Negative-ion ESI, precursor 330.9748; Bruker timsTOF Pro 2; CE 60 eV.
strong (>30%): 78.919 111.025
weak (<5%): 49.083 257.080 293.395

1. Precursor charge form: [M-H]-
2. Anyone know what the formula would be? C11H13BrN2O3S
3. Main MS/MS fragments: 78.919 Br-
4. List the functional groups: amide; sulfonamide; benzene ring; aryl bromide
5. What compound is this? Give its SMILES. CCC(=O)N1CCc2cc(Br)c(S(N)(=O)=O)cc21
